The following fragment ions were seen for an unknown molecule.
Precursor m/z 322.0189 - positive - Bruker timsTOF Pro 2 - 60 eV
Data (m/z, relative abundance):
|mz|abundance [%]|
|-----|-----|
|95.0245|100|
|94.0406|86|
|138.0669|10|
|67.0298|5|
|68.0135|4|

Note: [M+H]+ assumed; M = 322.0189 - 1.0073 = 321.0116 Da.
The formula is C13H12BrN3O2 (+1.0 ppm, RDBE 9).
Reading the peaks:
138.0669 C6H8N3O+, loss of C7H5BrO
95.0245 C4H3N2O+, loss of C9H10BrNO
94.0406 C4H4N3+, loss of C9H9BrO2
68.0135 C3H2NO+, loss of C10H11BrN2O
67.0298 C3H3N2+, loss of C10H10BrNO2
Structural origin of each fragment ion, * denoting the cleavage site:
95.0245 *C(=O)c1cnc[nH]1
67.0298 *c1cnc[nH]1
Our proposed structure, c1ncc(C(=O)N2CCOc3ccc(Br)cc3C2)[nH]1, matches the formula C13H12BrN3O2.
